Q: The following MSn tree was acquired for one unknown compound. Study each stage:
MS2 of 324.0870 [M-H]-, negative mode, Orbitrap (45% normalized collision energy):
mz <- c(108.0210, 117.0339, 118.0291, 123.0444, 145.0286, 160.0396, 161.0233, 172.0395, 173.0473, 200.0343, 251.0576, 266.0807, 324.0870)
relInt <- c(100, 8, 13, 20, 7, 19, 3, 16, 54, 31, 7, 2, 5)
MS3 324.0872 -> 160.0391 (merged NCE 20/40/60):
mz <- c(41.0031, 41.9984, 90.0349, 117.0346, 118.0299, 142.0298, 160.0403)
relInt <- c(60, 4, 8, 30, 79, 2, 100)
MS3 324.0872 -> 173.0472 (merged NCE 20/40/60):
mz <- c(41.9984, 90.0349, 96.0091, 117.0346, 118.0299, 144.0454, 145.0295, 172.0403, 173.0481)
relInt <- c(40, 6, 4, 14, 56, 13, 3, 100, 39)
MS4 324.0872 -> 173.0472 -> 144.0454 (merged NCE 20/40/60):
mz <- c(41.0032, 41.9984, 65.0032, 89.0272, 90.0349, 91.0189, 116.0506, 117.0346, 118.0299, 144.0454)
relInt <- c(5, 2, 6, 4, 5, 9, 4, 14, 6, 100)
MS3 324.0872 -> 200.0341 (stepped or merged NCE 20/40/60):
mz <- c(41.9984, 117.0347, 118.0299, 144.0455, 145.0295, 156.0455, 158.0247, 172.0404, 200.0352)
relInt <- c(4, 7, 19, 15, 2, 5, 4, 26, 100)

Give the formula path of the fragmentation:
C18H14NO5- -(C8H7O3)-> C10H7NO2- -(CHO)-> C9H6NO-
C18H14NO5- -(C7H8O2)-> C11H6NO3-
- Best-fit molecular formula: C18H15NO5
- Putative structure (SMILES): O(C)c1ccc(OCC(=O)Nc2cc(=O)oc3ccccc23)cc1
